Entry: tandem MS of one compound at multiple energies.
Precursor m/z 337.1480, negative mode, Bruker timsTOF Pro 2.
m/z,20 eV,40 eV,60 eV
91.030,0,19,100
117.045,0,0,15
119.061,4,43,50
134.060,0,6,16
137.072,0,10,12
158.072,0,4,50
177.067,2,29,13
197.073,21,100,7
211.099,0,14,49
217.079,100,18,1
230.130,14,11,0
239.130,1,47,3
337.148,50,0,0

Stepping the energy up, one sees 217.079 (C9H11F2N2O2-) lose its lead to 91.030 (C5H3N2-).
What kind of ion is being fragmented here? [M-H]-. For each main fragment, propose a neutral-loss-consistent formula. 239.130 C14H15N4-, 230.130 C13H16N3O-, 217.079 C9H11F2N2O2-, 211.099 C12H11N4-, 197.073 C9H10FN2O2-, 177.067 C9H9N2O2-, 158.072 C9H8N3-, 137.072 C7H9N2O-. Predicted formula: C16H20F2N4O2. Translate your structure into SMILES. O=C(NCC(F)F)C1CCCCN1C(=O)c1ccnc(C2CC2)n1.
